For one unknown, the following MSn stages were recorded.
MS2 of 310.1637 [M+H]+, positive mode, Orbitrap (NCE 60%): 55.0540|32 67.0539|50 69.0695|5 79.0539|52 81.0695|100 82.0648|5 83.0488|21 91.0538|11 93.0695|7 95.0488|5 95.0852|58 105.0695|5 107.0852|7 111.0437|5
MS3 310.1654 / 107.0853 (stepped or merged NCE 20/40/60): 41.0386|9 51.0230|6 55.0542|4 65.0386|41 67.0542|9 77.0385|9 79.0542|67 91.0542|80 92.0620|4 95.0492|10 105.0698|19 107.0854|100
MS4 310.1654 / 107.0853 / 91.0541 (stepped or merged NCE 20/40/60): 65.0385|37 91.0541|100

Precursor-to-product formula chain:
C16H24NO5+, minus C8H13NO5 gives C8H11+, minus CH4 gives C7H7+
FORMULA	C16H23NO5
SMILES	C1(C2(C(=O)N3CC4COCC4(C(=O)O)C3)CCOCC2)CC1
